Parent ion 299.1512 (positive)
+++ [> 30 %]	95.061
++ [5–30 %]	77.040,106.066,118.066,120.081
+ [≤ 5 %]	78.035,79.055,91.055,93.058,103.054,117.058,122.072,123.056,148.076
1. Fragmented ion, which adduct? [M+H]+
2. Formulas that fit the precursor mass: C10H24Cl2N6 (-0.1 ppm), C13H27FO2S2 (+0.9 ppm), C16H18N4O2 (+3.2 ppm), C13H22ClF3N2 (+5.2 ppm), C11H19ClN8 (+6.0 ppm); 29 CHNOPSFCl formulas within 10 ppm
3. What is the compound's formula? C16H18N4O2
4. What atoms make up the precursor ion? C16H19N4O2+
5. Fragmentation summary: 120.081 C8H10N+; 118.066 C8H8N+; 106.066 C7H8N+; 95.061 C5H7N2+; 91.055 C7H7+; 77.040 C6H5+
6. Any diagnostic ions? 77.040 = phenyl
7. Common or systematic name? 4-[2-(5-methyl-1H-pyrazol-3-yl)acetyl]-1-phenylpiperazin-2-one
8. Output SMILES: Cc1cc(CC(=O)N2CCN(c3ccccc3)C(=O)C2)n[nH]1
9. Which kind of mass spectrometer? Bruker timsTOF Pro 2
10. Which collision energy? 60 eV
11. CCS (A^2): 172.7
